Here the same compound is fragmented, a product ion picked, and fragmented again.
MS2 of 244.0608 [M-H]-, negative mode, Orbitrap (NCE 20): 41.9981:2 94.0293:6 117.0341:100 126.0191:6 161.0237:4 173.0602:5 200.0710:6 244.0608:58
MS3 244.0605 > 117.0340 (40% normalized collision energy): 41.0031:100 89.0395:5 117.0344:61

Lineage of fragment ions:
C13H10NO4- -(C5H5NO3)-> C8H5O-
- Identify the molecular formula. C13H11NO4
- Can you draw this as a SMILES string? O=C(NC1(C(=O)O)CC1)c1cc2ccccc2o1
